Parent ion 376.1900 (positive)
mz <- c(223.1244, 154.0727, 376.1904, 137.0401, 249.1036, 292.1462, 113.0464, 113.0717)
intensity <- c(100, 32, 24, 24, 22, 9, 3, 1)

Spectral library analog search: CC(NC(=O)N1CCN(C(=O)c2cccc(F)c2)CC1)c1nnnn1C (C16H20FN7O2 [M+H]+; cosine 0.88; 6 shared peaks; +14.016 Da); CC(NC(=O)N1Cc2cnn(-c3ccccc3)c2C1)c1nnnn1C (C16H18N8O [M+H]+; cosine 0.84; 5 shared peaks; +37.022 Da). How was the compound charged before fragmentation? [M+H]+. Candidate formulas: C14H31F2N3O2S2 (+0.4 ppm), C17H22FN7O2 (+2.2 ppm), C16H32ClF2NO2S (+4.5 ppm), C14H32ClFN3O3P (-7.1 ppm); 64 CHNOPSFCl formulas within 10 ppm. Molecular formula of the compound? C17H22FN7O2. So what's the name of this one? 4-(3-fluoro-4-methylbenzoyl)-N-[1-(1-methyl-1H-1,2,3,4-tetrazol-5-yl)ethyl]piperazine-1-carboxamide. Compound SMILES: Cc1ccc(C(=O)N2CCN(C(=O)NC(C)c3nnnn3C)CC2)cc1F. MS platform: Bruker timsTOF Pro 2. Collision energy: 20 eV. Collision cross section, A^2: 180.1.
